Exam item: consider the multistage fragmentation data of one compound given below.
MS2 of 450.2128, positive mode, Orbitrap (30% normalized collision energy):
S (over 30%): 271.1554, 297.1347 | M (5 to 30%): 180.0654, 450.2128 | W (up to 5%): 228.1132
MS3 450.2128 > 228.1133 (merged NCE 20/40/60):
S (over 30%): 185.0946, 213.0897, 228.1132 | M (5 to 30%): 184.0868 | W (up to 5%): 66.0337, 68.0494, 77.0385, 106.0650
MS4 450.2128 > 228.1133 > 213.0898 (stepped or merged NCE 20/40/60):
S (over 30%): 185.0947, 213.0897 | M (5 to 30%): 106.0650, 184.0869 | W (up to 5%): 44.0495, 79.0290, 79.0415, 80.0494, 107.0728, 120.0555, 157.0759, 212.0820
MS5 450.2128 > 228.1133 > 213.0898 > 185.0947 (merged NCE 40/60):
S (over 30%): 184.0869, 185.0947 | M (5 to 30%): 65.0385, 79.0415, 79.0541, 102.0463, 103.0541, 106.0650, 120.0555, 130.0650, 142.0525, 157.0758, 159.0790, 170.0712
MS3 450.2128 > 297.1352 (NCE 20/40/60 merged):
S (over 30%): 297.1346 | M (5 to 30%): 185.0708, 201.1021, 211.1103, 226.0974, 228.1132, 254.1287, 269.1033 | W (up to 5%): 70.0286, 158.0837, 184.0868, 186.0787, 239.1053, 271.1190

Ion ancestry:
C24H28N5O4+ -(C11H14N2O3)-> C13H14N3O+ -(CH3)-> C12H11N3O+ -(CO)-> C11H11N3+
C24H28N5O4+ -(C8H11NO2)-> C16H17N4O2+
- Note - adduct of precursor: [M+H]+
- Formula: C24H27N5O4
- Annotation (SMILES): COc1ccc(-c2ccc(N3CCN(C(=O)Nc4cc(OC)cc(OC)c4)CC3)nn2)cc1
